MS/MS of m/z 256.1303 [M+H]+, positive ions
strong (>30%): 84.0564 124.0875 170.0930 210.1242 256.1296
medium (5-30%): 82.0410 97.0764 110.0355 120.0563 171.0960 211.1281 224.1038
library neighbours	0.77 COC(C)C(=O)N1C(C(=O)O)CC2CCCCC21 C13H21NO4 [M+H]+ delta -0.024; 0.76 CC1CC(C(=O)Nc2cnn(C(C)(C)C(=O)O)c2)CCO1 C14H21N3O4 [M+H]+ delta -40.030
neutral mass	255.1219
candidate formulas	C10H22ClNO4 (-2.8 ppm), C9H22FN3S2 (-3.5 ppm), C11H17N3O4 (+4.4 ppm); 16 CHNOPSFCl formulas within 10 ppm
formula	C11H17N3O4
fragments	210.1242 C10H16N3O2+; 170.0930 C7H12N3O2+; 124.0875 C6H10N3+; 84.0564 C3H6N3+; 82.0410 C3H4N3+
neutral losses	CH2O2 (formic acid (or H2O + CO)) to 210.1242
smiles	COCCC(=O)Nc1cnn(C(C)(C)C(=O)O)c1
instrument	Bruker timsTOF Pro 2
collision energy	stepped 20/40/60 eV
